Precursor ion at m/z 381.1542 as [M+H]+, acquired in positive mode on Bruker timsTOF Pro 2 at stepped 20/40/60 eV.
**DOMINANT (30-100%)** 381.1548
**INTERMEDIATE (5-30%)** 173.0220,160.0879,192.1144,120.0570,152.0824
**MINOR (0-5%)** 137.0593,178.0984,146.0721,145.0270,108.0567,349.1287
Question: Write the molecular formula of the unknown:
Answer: C18H19F3N4O2
Question: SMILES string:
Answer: COC1CC(CNC(=O)c2cccc(C(F)F)c2F)N(c2ccncn2)C1
